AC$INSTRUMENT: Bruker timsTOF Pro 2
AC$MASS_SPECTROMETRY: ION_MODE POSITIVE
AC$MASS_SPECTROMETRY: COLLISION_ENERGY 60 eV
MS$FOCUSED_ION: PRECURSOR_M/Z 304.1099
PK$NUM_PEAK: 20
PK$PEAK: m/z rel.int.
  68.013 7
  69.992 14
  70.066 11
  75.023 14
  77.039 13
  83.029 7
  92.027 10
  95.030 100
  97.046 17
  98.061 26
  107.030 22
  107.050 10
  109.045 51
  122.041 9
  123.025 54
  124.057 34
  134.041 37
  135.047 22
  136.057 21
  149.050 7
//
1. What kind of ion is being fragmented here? [M+H]+
2. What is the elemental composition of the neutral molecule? C15H14FN3O3
3. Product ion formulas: 136.057 C8H7FN+, 134.041 C8H5FN+, 109.045 C7H6F+, 98.061 C5H8NO+, 97.046 C6H6F+, 95.030 C6H4F+, 77.039 C6H5+, 75.023 C6H3+
4. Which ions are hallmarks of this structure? 109.045 = fluorobenzyl; 77.039 = phenyl
5. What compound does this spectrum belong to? N1-[5-(3-fluorophenyl)-1,2-oxazol-3-yl]cyclobutane-1,2-dicarboxamide
6. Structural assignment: NC(=O)C1CCC1C(=O)Nc1cc(-c2cccc(F)c2)on1
